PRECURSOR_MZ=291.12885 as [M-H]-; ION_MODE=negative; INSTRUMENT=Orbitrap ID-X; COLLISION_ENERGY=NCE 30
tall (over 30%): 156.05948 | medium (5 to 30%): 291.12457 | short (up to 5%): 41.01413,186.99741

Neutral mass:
292.1358
Identify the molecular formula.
C14H20N4OS
Major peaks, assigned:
156.05948 C6H10N3S-
In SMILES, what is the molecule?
Cc1cc(C)c(CNc2nc(C(C)(C)C)ns2)c(=O)[nH]1
